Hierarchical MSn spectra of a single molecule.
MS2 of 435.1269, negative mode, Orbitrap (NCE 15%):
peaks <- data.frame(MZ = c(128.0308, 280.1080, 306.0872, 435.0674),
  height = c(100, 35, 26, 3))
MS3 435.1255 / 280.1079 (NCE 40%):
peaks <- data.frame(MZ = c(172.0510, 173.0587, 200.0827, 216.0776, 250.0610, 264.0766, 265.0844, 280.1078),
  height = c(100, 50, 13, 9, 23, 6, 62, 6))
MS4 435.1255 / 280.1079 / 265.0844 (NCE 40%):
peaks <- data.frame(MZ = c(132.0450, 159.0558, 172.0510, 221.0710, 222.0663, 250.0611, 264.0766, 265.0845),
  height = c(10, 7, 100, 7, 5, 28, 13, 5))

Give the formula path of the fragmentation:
C23H17F2N4O3-, minus C7H3F2NO gives C16H14N3O2-, minus CH3 gives C15H11N3O2-
Question: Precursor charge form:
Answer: [M-H]-
Question: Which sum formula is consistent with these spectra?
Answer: C23H18F2N4O3
Question: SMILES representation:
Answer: COc1ccc(-n2c(C)nc3ccc(NC(=O)Nc4cc(F)ccc4F)cc3c2=O)cc1
Question: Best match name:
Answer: 1-(2,5-Difluorophenyl)-3-(3-(4-methoxyphenyl)-2-methyl-4-oxo-3,4-dihydroquinazolin-6-yl)urea
